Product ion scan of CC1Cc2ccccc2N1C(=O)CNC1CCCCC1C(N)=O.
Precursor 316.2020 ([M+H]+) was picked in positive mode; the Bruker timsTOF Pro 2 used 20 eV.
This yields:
TALL:
134.097 [C9H12N+],155.119 [C8H15N2O+],316.203 [C18H26N3O2+]
MEDIUM:
109.065 [C7H9O+],138.092 [C8H12NO+],166.087 [C9H12NO2+],299.176 [C18H23N2O2+]
SHORT:
177.067 [C9H9N2O2+],191.118 [C11H15N2O+]
